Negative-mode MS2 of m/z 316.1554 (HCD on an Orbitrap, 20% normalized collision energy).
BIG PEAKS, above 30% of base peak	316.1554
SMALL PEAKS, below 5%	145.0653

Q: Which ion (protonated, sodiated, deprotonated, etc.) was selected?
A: [M-H]-
Q: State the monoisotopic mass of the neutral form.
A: 317.1627
Q: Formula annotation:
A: C18H23NO4
Q: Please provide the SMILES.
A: CC(=O)C1=C(O)C(=O)N(CCCOC(C)C)C1c1ccccc1
